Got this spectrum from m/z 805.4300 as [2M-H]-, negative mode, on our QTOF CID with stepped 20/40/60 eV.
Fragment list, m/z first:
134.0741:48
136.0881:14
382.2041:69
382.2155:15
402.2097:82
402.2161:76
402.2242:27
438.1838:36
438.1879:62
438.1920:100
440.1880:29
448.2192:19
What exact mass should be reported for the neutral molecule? 403.2195
Identify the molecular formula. C18H28F3N5O2
double_bond_equivalents: 6
Propose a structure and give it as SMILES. Cc1nn(C)c(C)c1C(NC(=O)NC1CCN(C(=O)C(C)C)CC1)C(F)(F)F
Substance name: 1-[1-(2-methylpropanoyl)piperidin-4-yl]-3-[2,2,2-trifluoro-1-(1,3,5-trimethyl-1H-pyrazol-4-yl)ethyl]urea
